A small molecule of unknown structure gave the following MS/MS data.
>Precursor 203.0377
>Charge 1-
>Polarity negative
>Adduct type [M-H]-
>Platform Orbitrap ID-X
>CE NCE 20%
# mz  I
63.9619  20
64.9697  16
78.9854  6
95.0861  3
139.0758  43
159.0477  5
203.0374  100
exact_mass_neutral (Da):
204.0456
Best-matching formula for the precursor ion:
C8H11O4S-
Q: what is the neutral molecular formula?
C8H12O4S
Detected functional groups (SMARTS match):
carboxylic acid; sulfone
In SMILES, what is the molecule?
O=C(O)C1CC12CCS(=O)(=O)CC2
